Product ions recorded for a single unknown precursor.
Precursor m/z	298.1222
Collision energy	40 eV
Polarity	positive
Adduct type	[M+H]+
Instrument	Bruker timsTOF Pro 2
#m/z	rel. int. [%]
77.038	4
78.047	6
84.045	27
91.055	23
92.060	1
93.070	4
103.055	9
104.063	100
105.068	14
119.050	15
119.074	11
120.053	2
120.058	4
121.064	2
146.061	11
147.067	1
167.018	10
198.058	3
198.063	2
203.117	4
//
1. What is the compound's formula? C13H19N3O3S
2. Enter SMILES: CNS(=O)(=O)Cc1ccc(CNC(=O)N2CCC2)cc1
